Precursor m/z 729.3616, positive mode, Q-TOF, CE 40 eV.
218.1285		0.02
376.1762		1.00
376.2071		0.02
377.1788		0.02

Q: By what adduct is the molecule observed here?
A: [2M+Na]+
Q: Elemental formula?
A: C19H23N5O2
Q: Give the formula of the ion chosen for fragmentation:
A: C38H46N10NaO4+
Q: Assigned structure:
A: COC1CC(c2nc(C)c(C)[nH]2)N(C(=O)Cc2c[nH]c3ncccc23)C1
